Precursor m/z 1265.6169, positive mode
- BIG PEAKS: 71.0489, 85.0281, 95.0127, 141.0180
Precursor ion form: [M+H]+
Assigned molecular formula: C60H96O28
Identify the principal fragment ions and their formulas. 141.0180 C6H5O4+; 95.0127 C5H3O2+; 85.0281 C4H5O2+
Structural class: Prenol lipids / Terpene glycosides
Structure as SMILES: C1(OC(=O)C(C)C)C(OC(C)=O)C(C)(C)CC2C3=CCC4C5(C)CCC(OC6OC(C)C(OC7OC(C(=O)O)C(O)C(OC8OC(CO)C(O)C(O)C8OC8OC(CO)C(O)C(O)C8O)C7O)C(O)C6O)C(C)(C)C5CCC4(C)C3(C)C(O)C(O)C21CO
Instrument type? Orbitrap ID-X
Energy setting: NCE 60
